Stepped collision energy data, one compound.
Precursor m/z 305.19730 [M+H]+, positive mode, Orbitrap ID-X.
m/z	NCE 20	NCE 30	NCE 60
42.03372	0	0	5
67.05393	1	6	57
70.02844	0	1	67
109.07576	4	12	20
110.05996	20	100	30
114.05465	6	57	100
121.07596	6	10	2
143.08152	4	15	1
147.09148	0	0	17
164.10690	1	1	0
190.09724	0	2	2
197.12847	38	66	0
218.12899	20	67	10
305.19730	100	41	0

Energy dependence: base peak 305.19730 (C16H25N4O2+) at low CE -> 114.05465 (C5H8NO2+) at high CE.
Question: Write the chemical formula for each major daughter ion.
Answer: 218.12899 C12H16N3O+, 197.12847 C10H17N2O2+, 147.09148 C9H11N2+, 143.08152 C6H11N2O2+, 114.05465 C5H8NO2+, 110.05996 C6H8NO+, 109.07576 C6H9N2+, 70.02844 C3H4NO+
Question: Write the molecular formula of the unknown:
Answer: C16H24N4O2
Question: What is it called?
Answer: N-methyl-N-[1-(morpholine-4-carbonyl)piperidin-4-yl]pyridin-2-amine
Question: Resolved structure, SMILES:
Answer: CN(c1ccccn1)C1CCN(C(=O)N2CCOCC2)CC1
